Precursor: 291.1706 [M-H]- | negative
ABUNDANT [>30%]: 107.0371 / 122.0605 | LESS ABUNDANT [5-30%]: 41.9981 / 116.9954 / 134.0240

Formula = C16H24N2O3
Fragments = 122.0605 C7H8NO-, 107.0371 C6H5NO-, 41.9981 CNO-
Smiles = CCC1(CO)CCN(C(=O)Nc2cccc(OC)c2)CC1
Instrument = Orbitrap ID-X
Collision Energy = NCE 60
